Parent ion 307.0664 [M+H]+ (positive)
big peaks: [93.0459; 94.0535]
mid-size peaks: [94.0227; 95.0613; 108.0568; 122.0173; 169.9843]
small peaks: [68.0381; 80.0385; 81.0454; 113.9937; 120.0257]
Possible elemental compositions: C21H7FN2 (-0.7 ppm), C15H15ClN2OS (-0.8 ppm), C13H11FN4O2S (+1.5 ppm); 72 CHNOPSFCl formulas within 10 ppm
What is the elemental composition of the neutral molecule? C13H11FN4O2S
Assigned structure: c1(S(=O)(=O)N(C)Cc2cnccn2)cccc(F)c1C#N
What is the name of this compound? 2-cyano-3-fluoro-N-methyl-N-[(pyrazin-2-yl)methyl]benzene-1-sulfonamide
Instrument: Bruker timsTOF Pro 2
Energy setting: 60 eV
CCS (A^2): 159.1
